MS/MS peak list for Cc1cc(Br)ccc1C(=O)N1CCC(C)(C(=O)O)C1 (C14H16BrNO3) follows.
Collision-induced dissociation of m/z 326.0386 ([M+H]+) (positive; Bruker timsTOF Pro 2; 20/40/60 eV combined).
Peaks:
89.0397 55 C7H5+
90.0473 120 C7H6+
168.9655 416 C7H6Br+
196.9606 1000 C8H6BrO+
326.0392 216 C14H17BrNO3+
Ion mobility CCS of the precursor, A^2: 165.7
